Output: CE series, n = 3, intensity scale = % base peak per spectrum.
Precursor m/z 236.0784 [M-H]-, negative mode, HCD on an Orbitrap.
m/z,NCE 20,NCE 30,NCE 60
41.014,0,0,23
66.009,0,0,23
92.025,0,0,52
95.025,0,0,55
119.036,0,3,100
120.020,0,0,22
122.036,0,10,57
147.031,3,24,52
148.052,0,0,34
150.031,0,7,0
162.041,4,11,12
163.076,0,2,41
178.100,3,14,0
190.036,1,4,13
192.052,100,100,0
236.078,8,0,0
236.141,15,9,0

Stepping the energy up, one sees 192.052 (C7H6N5O2-) lose its lead to 119.036 (C5H3N4-).
- For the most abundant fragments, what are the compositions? 192.052 C7H6N5O2-; 190.036 C7H4N5O2-; 162.041 C6H4N5O-; 147.031 C6H3N4O-; 119.036 C5H3N4-
- State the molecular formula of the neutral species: C9H11N5O3
- How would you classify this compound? Organoheterocyclic compounds > Pteridines and derivatives > Pterins and derivatives
- Which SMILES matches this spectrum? CC(O)C(O)c1cnc2[nH]c(N)nc(=O)c2n1
